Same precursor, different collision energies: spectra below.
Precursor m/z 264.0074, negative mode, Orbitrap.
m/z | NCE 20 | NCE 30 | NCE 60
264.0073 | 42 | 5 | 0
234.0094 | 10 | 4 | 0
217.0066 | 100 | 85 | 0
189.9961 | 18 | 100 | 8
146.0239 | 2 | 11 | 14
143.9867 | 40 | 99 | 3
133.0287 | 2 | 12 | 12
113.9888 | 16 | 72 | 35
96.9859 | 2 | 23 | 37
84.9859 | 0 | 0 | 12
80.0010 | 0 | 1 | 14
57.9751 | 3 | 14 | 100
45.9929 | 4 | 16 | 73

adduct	[M-H]-
fragments	234.0094 C10H6N2O3S-; 217.0066 C10H5N2O2S-; 143.9867 C3H2N3O2S-; 113.9888 C3H2N2OS-; 96.9859 C3HN2S-; 84.9859 C2HN2S-; 45.9929 NO2-
formula	C10H7N3O4S
class	Benzoic acids and derivatives
smiles	O=C(Nc1ncc([N+](=O)[O-])s1)c1ccccc1O
name	Tizoxanide
